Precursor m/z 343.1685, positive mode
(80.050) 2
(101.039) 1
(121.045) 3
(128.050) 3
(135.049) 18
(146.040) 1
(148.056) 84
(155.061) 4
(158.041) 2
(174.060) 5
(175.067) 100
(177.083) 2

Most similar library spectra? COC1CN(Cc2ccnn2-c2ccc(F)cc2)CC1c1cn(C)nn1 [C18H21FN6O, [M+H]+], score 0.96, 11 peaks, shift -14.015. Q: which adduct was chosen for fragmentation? [M+H]+. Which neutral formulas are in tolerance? C19H23ClN4 (+0.3 ppm), C17H19FN6O (+2.3 ppm), C10H27N6O3PS (+2.7 ppm), C10H24FN6O4P (+9.2 ppm); 54 CHNOPSFCl formulas within 10 ppm. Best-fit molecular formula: C17H19FN6O. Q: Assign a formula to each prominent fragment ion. 175.067 C10H8FN2+; 174.060 C10H7FN2+. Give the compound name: 4-[(3S,4S)-1-{[1-(4-fluorophenyl)-1H-pyrazol-5-yl]methyl}-4-methoxypyrrolidin-3-yl]-1H-1,2,3-triazole. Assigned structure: C(c1ccnn1-c1ccc(F)cc1)N1CC(OC)C(c2c[nH]nn2)C1. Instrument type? Bruker timsTOF Pro 2. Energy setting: 40 eV. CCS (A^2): 175.7.
